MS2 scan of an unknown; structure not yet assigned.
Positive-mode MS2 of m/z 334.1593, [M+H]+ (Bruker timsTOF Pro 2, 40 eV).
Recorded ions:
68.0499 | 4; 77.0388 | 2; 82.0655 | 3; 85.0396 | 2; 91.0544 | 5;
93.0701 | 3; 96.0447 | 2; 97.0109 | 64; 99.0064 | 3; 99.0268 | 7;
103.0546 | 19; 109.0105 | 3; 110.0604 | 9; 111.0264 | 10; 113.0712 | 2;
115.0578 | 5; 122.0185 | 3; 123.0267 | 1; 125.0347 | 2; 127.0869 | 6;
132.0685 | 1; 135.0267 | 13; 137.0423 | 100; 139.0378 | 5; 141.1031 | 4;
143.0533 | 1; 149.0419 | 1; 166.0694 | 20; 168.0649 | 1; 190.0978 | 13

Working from [M+H]+: M = 334.1593 - 1.0073 = 333.1520 Da.
Candidates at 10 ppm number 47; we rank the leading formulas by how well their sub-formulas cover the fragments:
C17H23N3O2S +2.8 ppm, 100%
C14H24FN3O3S -0.7 ppm, 96%
C10H20FN9OS +7.4 ppm, 96%
C15H28NO3PS -2.2 ppm, 88%
C12H24ClN7S +5.3 ppm, 88%
We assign C17H23N3O2S, which fits the MS/MS peaks best (+2.8 ppm; RDBE = 8).
Fragment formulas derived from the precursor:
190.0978 C10H12N3O+, loss of C7H12OS
166.0694 C9H12NS+, loss of C8H12N2O2
137.0423 C8H9S+, loss of C9H15N3O2
135.0267 C8H7S+, loss of C9H17N3O2
127.0869 C6H11N2O+, loss of C11H13NOS
111.0264 C6H7S+, loss of C11H17N3O2
110.0604 C6H8NO+, loss of C11H16N2OS
99.0268 C5H7S+, loss of C12H17N3O2
97.0109 C5H5S+, loss of C12H19N3O2
These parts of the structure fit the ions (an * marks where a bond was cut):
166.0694 *CN1CCCC1c1cccs1
137.0423 *CCCC(*)c1cccs1
135.0267 *CCCC(*)c1cccs1
127.0869 *NC(=O)CN1CCCC1*
We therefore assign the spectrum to CC(C)(C)c1cc(NC(=O)CN2CCCC2c2cccs2)on1, a compound of formula C17H23N3O2S.
